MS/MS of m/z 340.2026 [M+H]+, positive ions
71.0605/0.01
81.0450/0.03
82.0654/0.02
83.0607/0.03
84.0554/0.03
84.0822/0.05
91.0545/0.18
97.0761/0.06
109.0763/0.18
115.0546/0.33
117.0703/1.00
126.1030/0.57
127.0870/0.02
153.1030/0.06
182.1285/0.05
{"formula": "C20H25N3O2", "fragments": "126.1030 C6H12N3+, 117.0703 C9H9+, 115.0546 C9H7+, 109.0763 C6H9N2+, 91.0545 C7H7+", "diagnostic_ions": "91.0545 = benzyl/tropylium; 84.0822 = tetrahydropyridinium (piperidine type)", "groups": "amide, benzene ring, piperidine", "smiles": "CCc1nc(C2CCCN(C(=O)CC3CCc4ccccc43)C2)no1", "instrument": "Bruker timsTOF Pro 2", "collision_energy": "60 eV", "ccs": "177.4"}
